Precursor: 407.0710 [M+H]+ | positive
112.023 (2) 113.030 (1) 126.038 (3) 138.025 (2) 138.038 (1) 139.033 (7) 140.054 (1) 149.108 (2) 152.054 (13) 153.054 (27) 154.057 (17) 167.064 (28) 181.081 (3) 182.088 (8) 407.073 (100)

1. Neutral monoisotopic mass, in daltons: 406.0633
2. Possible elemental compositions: C16H17F3N2O3S2 (+1.1 ppm), C13H18N4O7S2 (+5.0 ppm), C13H19Cl2F3N4OS (+7.0 ppm); 264 CHNOPSFCl formulas within 10 ppm
3. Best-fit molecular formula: C16H17F3N2O3S2
4. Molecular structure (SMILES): Cc1nc2c(s1)C(N(C)S(=O)(=O)c1ccc(OC(F)F)c(F)c1)CCC2
5. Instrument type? Bruker timsTOF Pro 2
6. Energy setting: stepped 20/40/60 eV
7. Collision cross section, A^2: 189.8
